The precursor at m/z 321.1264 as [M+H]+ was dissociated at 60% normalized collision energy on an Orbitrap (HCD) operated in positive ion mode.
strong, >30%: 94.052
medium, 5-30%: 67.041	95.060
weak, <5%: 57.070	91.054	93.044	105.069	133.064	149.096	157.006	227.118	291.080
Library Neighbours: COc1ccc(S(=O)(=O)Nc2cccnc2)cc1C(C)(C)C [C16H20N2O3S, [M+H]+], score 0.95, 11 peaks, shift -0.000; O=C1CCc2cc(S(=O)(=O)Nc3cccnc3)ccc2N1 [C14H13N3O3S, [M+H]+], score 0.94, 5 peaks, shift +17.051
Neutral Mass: 320.1195
Candidate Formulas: C16H20N2O3S (-1.1 ppm), C11H21ClN6OS (+1.6 ppm), C8H22ClFN6O2S (-2.0 ppm), C18H21ClO3 (+3.8 ppm), C16H23ClF2S (+4.4 ppm); 30 CHNOPSFCl formulas within 5 ppm
Formula: C16H20N2O3S
Fragments: 95.060 C5H7N2+, 94.052 C5H6N2+, 93.044 C5H5N2+, 57.070 C4H9+
Diagnostic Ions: 57.070 = butyl cation
Smiles: COc1ccc(C(C)(C)C)cc1S(=O)(=O)Nc1cccnc1
